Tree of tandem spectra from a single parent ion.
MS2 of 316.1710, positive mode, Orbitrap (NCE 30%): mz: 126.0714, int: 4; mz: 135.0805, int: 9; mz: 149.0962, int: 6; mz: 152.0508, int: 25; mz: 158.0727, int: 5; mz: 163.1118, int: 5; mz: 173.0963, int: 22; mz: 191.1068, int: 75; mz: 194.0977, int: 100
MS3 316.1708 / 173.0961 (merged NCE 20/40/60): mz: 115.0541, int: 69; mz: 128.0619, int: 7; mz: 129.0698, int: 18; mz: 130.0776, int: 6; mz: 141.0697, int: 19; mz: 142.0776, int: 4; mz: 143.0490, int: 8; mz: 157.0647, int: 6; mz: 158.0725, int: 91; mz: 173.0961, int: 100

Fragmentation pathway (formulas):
C19H23FNO2+, minus C7H10FNO gives C12H13O+
Question: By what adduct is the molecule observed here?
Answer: [M+H]+
Question: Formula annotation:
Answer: C19H22FNO2
Question: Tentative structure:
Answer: COc1ccc(CCCC(=O)Nc2cccc(F)c2C)c(C)c1
